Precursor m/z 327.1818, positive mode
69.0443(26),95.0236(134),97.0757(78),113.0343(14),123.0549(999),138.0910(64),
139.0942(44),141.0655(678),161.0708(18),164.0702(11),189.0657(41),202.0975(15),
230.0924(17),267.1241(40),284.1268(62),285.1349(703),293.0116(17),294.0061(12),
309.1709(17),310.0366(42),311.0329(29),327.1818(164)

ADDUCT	[M+H]+
NEUTRAL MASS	326.1743
FORMULA	C18H22N4O2
FRAGMENTS	285.1349 C15H17N4O2+; 123.0549 C6H7N2O+; 95.0236 C4H3N2O+
GROUPS	amide; lactam; benzene ring; pyrazole
SMILES	CCCN1C(=O)CCc2cc(NC(=O)c3ccn(CC)n3)ccc21
NAME	1-ETHYL-N-(2-OXO-1-PROPYL-1,2,3,4-TETRAHYDROQUINOLIN-6-YL)-1H-PYRAZOLE-3-CARBOXAMIDE
INSTRUMENT	Orbitrap ID-X
COLLISION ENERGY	45% (normalized)
